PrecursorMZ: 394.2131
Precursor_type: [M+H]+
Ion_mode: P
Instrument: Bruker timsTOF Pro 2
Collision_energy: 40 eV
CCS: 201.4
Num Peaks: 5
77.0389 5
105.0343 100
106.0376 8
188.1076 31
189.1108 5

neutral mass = 393.2052
formula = C23H27N3O3
fragments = 188.1076 C12H14NO+, 105.0343 C7H5O+, 77.0389 C6H5+
smiles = CC1(C(=O)NCC(=O)NCCc2ccccc2)CCCN1C(=O)c1ccccc1
